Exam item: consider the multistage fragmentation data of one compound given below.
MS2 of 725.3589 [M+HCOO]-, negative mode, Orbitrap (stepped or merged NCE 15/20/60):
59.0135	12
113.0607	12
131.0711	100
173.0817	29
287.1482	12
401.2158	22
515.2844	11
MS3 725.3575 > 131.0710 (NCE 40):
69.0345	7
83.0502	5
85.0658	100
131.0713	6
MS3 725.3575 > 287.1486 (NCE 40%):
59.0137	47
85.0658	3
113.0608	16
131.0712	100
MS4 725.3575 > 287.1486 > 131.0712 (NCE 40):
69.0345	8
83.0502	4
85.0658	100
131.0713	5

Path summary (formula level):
C33H57O17- -(C27H46O14)-> C6H11O3-
C33H57O17- -(C19H34O11)-> C14H23O6- -(C8H12O3)-> C6H11O3-
1. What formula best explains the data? C32H56O15
2. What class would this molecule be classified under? Depsipeptides
3. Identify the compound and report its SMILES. CCC(C)C(OC(C)=O)C(=O)OC(C(=O)OC(C(=O)OC(C(=O)OCC(O)C(O)C(O)C(O)CO)C(C)CC)C(C)CC)C(C)CC
